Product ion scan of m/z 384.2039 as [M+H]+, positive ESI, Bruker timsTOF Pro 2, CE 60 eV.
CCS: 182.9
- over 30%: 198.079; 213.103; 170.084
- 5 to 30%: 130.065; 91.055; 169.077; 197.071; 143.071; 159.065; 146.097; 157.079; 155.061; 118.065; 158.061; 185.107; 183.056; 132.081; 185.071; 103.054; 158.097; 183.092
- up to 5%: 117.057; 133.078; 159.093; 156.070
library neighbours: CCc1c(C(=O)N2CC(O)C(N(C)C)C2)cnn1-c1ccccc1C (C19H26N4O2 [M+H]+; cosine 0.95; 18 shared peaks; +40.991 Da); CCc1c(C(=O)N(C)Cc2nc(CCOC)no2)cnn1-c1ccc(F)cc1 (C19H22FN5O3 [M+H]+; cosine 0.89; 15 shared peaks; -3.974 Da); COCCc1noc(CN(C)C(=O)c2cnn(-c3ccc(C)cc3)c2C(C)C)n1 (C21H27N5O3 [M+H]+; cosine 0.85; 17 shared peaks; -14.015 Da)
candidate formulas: C20H25N5O3 (+2.3 ppm), C20H33NO2S2 (+3.5 ppm), C16H29F3N3O2P (+4.4 ppm), C16H31ClFN3O4 (-5.5 ppm), C19H29NO7 (+5.8 ppm); 54 CHNOPSFCl formulas within 10 ppm
formula: C20H25N5O3
fragments: 213.103 C13H13N2O+; 198.079 C10H8N5+; 197.071 C12H9N2O+; 170.084 C11H10N2+; 169.077 C11H9N2+; 157.079 C10H9N2+; 155.061 C10H7N2+; 91.055 C7H7+
rdbe: 11
groups: amide, methoxy, benzene ring, pyrazole
smiles: CCc1c(C(=O)N(C)Cc2nc(CCOC)no2)cnn1-c1ccccc1C
